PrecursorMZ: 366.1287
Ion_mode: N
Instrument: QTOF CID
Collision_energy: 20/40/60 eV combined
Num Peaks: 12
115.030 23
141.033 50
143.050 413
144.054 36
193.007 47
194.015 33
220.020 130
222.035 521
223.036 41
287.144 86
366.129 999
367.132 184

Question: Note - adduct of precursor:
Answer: [M-H]-
Question: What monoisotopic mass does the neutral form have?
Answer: 367.1354
Question: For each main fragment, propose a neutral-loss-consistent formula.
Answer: 287.144 C19H17N3-, 222.035 C9H8N3O2S-, 220.020 C9H6N3O2S-
Question: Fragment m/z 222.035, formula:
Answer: C9H8N3O2S-
Question: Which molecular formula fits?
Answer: C20H21N3O2S
Question: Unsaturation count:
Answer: 12
Question: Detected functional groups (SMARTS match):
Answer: aniline nitrogen, benzene ring, pyrimidine
Question: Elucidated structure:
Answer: Cc1ccc2c(c1)C(Nc1ncnc3ccc(S(C)(=O)=O)cc13)CCC2
